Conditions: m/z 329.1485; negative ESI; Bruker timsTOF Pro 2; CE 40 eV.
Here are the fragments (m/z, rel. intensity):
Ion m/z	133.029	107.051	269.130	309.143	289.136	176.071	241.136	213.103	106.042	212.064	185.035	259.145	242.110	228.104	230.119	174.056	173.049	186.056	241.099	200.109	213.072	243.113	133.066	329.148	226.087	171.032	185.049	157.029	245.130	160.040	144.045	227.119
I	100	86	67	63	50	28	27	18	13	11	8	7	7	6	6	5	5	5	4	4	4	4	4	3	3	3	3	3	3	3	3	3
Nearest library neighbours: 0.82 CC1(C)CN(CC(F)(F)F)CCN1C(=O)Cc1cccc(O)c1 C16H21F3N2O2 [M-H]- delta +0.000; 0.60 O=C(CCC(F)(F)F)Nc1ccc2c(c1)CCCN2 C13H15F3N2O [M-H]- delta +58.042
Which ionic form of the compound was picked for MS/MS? [M-H]-
neutral_monoisotopic_mass: 330.1555
Best-fit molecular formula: C16H21F3N2O2
Functional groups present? amide, phenol, tertiary amine, benzene ring, trifluoromethyl
Translate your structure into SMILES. CC1CN(CC(F)(F)F)CCN(C(=O)Cc2cccc(O)c2)C1
Identify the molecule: 2-(3-hydroxyphenyl)-1-[6-methyl-4-(2,2,2-trifluoroethyl)-1,4-diazepan-1-yl]ethan-1-one
